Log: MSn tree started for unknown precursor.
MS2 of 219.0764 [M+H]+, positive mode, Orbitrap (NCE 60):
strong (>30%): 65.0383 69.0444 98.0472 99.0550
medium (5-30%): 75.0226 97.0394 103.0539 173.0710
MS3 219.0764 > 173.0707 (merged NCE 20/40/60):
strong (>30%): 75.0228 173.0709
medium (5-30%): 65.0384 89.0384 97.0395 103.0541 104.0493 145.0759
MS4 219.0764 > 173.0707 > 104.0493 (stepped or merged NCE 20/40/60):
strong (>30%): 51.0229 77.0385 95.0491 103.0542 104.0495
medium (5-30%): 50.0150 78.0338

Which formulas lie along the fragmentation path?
C11H11N2O3+ -(CH2O2)-> C10H9N2O+
Which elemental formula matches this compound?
C11H10N2O3
SMILES:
c1(C(=O)O)cccc(Oc2nccn2C)c1
Can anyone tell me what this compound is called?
3-[(1-methyl-1h-imidazol-2-yl)oxy]benzoic acid
